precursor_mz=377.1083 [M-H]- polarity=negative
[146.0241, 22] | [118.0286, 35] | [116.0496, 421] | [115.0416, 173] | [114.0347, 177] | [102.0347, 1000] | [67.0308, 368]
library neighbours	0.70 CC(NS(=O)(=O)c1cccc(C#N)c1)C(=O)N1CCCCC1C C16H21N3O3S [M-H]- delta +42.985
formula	C20H18N4O2S
fragments	116.0496 C8H6N-, 115.0416 C8H5N-, 114.0347 C8H4N-, 102.0347 C7H4N-, 67.0308 C3H3N2-
smiles	N#Cc1cccc(CS(=O)(=O)N2CC(n3ccnc3)Cc3ccccc32)c1
instrument	Bruker timsTOF Pro 2
collision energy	60 eV
ccs	183.5
